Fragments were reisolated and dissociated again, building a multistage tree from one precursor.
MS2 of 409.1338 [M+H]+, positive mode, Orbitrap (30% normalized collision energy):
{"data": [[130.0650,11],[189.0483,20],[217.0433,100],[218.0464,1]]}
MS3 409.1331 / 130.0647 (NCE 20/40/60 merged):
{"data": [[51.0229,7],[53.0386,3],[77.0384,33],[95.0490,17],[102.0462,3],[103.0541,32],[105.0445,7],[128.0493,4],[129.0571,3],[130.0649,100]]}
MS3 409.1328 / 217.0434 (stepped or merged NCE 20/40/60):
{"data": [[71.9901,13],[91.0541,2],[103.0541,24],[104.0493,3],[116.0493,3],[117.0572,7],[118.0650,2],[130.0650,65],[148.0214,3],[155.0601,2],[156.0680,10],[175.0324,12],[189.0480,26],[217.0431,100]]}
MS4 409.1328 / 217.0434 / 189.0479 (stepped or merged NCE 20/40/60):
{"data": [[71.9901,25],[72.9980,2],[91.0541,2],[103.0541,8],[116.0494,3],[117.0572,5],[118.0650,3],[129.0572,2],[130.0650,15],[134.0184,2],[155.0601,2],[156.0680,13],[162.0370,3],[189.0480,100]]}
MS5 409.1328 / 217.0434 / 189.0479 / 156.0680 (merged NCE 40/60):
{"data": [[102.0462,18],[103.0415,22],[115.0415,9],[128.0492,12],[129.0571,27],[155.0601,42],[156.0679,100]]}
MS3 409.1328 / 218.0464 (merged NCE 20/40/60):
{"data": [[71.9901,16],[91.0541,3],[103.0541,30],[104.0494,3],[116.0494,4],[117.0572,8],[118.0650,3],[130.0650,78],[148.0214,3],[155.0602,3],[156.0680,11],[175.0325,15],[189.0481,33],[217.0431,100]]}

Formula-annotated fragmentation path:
C21H21N4O3S+, minus C10H12N2O2 gives C11H9N2OS+, minus CO gives C10H9N2S+, minus HS gives C10H8N2+
Question: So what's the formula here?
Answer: C21H20N4O3S
Question: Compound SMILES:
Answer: c1cn(-c2ccccc2)c(SCc2nc(-c3ccc(OCC)c(OC)c3)no2)n1
